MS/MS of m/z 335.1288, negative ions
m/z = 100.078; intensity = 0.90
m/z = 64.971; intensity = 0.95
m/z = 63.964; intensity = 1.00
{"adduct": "[M-H]-", "formula": "C13H24N2O6S", "precursor_ion": "C13H23N2O6S-", "smiles": "COCCN(C1CCOCC1)S(=O)(=O)N1CCCC1C(=O)O", "instrument": "Bruker timsTOF Pro 2", "collision_energy": "60 eV", "ccs": "173.1"}
